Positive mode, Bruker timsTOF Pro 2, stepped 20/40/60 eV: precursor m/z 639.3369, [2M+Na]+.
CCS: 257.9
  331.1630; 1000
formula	C16H24N2O4
